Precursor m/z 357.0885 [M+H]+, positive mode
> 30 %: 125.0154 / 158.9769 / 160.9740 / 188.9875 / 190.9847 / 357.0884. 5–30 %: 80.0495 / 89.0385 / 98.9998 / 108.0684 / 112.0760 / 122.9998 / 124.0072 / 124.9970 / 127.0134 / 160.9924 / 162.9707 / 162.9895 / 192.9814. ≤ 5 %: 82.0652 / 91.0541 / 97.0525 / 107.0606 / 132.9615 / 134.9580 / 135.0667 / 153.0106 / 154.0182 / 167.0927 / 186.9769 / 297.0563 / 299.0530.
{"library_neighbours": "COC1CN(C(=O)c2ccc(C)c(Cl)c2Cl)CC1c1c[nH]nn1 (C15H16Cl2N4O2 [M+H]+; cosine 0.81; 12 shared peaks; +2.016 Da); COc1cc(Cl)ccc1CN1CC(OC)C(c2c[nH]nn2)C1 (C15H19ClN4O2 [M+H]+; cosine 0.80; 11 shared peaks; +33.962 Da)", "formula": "C15H18Cl2N4O2", "smiles": "COc1c(Cl)cc(Cl)cc1CN1CC(OC)C(c2c[nH]nn2)C1", "instrument": "Bruker timsTOF Pro 2", "collision_energy": "20/40/60 eV combined", "ccs": "179.2"}
